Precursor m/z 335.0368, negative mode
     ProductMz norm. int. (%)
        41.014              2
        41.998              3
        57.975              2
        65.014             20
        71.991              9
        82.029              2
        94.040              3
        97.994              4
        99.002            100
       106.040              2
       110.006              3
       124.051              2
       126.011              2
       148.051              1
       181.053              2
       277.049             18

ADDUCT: [M-H]-
NEUTRAL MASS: 336.0448
FORMULA: C14H13ClN4O2S
FRAGMENTS: 99.002 C3H3N2S-, 97.994 C3H2N2S-, 65.014 C3HN2-
SMILES: O=C(CN1CCN(c2cccc(Cl)c2)C1=O)Nc1nccs1
INSTRUMENT: Orbitrap ID-X
COLLISION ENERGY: NCE 60
